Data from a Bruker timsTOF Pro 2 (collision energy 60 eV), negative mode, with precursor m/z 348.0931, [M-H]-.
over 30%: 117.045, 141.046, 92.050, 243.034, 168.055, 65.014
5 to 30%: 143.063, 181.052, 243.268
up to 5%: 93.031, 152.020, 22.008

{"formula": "C18H15N5OS", "groups": "thioether, benzene ring, pyridine, pyrazole, pyrimidine", "smiles": "c1(=O)[nH]c(SCCc2cccnc2)nc2c1cnn2-c1ccccc1"}
